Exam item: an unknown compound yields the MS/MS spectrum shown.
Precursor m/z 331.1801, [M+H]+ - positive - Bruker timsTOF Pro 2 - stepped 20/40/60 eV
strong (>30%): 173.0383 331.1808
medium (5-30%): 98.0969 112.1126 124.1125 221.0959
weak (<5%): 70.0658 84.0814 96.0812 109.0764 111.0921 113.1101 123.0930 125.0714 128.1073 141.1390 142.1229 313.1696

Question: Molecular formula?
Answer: C14H26N4O3S
Question: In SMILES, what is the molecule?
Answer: Cc1nn(C)c(C)c1S(=O)(=O)NCC(O)CN1CCCCC1
